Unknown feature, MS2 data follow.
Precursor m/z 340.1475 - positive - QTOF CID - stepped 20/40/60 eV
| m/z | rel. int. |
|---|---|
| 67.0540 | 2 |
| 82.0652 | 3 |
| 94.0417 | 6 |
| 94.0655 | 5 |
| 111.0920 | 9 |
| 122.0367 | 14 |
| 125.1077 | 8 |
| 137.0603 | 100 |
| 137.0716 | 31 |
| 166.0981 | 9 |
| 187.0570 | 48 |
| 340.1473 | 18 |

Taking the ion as [M+H]+, the neutral mass is 340.1475 - 1.0073 = 339.1402 Da.
48 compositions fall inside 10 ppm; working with C16H19F2N3O3 (+2.3 ppm; RDBE 8).
Assign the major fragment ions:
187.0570 C9H9F2O2+, loss of C7H11N3O
125.1077 C7H13N2+, loss of C9H7F2NO3
111.0920 C6H11N2+, loss of C10H9F2NO3
94.0655 C6H8N+, loss of C10H12F2N2O3
The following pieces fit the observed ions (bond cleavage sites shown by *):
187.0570 *Cc1ccc(OC(F)F)c(OC)c1
111.0920 *N1CCC(C#N)CC1
94.0655 *CCC(C#N)CC*
With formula C16H19F2N3O3, the structure that explains the spectrum is COc1cc(CNC(=O)N2CCC(C#N)CC2)ccc1OC(F)F.
